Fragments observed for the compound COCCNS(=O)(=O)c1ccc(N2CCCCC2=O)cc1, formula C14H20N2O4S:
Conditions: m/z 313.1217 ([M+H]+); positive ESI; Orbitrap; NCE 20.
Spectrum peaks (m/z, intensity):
313.1215;30[C14H21N2O4S+] 281.0958;7[C13H17N2O3S+] 270.0798;12[C12H16NO4S+] 238.0533;100[C11H12NO3S+] 190.0863;11
176.1071;22[C11H14NO+] 174.0914;18[C11H12NO+] 44.0494;6[C2H6N+]
